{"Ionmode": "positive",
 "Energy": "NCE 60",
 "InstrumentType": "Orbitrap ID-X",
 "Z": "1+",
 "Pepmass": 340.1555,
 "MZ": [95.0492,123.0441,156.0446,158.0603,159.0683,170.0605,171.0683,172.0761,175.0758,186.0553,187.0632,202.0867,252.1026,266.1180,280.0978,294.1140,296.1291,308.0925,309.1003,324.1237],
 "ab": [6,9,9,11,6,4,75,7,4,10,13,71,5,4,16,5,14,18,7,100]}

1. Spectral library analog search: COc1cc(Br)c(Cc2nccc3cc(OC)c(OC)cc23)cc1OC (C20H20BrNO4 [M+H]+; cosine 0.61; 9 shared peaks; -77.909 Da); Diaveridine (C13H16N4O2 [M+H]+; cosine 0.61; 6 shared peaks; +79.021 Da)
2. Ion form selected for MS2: [M+H]+
3. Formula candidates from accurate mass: C14H23F2NO6 (-3.3 ppm), C10H19F6N5O (-3.4 ppm), C20H21NO4 (+3.4 ppm), C11H26N5O3PS (-3.5 ppm), C12H26ClN5O2S (-4.0 ppm); 21 CHNOPSFCl formulas within 5 ppm
4. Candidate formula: C20H21NO4
5. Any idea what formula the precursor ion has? C20H22NO4+
6. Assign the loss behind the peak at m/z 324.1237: CH4
7. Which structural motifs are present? methoxy, benzene ring, pyridine
8. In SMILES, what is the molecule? c1(Cc2nccc3cc(OC)c(OC)cc23)ccc(OC)c(OC)c1
9. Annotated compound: papaverine
10. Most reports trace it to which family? Papaveraceae
